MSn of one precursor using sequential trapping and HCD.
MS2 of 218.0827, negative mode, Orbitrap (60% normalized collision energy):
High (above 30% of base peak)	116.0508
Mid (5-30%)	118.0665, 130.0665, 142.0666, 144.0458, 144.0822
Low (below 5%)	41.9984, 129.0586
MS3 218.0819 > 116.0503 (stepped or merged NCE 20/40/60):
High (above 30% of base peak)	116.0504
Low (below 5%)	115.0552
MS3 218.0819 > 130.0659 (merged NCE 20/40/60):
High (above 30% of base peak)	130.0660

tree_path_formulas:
C12H12NO3- -(C4H6O3)-> C8H6N-
C12H12NO3- -(C3H4O3)-> C9H8N-
What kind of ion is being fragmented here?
[M-H]-
Which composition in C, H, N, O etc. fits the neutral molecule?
C12H13NO3
Structure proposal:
O=C1CCCc2ccccc2N1CC(=O)O
